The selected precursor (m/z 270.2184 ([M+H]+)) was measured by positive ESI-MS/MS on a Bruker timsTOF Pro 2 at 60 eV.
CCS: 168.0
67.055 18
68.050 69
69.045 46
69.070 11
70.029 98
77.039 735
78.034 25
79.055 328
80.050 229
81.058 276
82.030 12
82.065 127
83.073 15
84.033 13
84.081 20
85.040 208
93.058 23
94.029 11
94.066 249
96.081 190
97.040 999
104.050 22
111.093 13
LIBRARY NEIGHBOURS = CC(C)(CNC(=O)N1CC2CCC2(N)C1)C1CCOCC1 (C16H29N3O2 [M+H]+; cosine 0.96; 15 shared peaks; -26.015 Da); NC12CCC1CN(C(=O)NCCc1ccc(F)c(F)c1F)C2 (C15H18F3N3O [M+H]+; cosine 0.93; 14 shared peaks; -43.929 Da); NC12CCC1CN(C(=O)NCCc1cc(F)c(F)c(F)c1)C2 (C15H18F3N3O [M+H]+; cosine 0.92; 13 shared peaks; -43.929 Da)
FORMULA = C14H27N3O2
SMILES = CCC(CC)(CNC(=O)N1CC2CCC2(N)C1)OC
